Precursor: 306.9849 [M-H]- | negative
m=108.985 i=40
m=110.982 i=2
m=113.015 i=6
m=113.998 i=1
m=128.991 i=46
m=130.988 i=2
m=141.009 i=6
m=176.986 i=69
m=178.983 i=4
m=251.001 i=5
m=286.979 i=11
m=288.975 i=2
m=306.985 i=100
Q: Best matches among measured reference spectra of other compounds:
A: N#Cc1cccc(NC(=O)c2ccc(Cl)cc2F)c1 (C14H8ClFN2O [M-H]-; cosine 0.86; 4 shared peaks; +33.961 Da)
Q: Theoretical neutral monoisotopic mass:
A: 307.9919
Q: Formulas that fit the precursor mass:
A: C14H7Cl2FN2O (+0.7 ppm), C7H9ClN6O2S2 (+1.6 ppm), C10H8ClF2N2O3P (-2.4 ppm), C15H7F3S2 (-6.3 ppm), C11H7ClF2O6 (+7.3 ppm); 79 CHNOPSFCl formulas within 10 ppm
Q: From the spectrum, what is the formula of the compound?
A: C14H7Cl2FN2O
Q: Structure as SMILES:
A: N#Cc1ccc(NC(=O)c2ccc(Cl)cc2F)cc1Cl
Q: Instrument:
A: Bruker timsTOF Pro 2
Q: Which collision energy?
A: stepped 20/40/60 eV
Q: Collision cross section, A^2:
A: 164.6
